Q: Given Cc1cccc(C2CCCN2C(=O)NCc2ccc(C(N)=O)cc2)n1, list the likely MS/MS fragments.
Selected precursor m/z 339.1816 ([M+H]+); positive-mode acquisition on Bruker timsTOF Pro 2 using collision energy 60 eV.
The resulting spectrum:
s (over 30%): 94.066 [C6H8N+], 131.073 [C9H9N+], 132.081 [C9H10N+], 134.097 [C9H12N+], 146.097 [C10H12N+]
m (5 to 30%): 70.066 [C4H8N+], 106.066 [C7H8N+], 107.073 [C7H9N+], 117.058 [C8H7N+], 120.081 [C8H10N+], 130.066 [C9H8N+], 144.081 [C10H10N+], 163.123 [C10H15N2+], 189.103 [C11H13N2O+]
w (up to 5%): 78.034 [C5H4N+], 92.050 [C6H6N+]
Collision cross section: 177.9
